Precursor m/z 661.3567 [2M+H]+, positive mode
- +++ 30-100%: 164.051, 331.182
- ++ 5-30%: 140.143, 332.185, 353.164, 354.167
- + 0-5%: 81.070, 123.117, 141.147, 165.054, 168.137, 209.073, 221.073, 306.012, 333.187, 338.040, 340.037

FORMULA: C19H23FN2O2
PRECURSOR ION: C38H47F2N4O4+
FRAGMENTS: 331.182 C19H24FN2O2+, 164.051 C9H7FNO+, 140.143 C9H18N+
SMILES: O=C1CC(C(=O)N2CCCC3CCCCC32)c2ccc(F)cc2N1
NAME: 4-(decahydroquinoline-1-carbonyl)-7-fluoro-1,2,3,4-tetrahydroquinolin-2-one
INSTRUMENT: Bruker timsTOF Pro 2
COLLISION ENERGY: 20/40/60 eV combined
CCS: 248.4
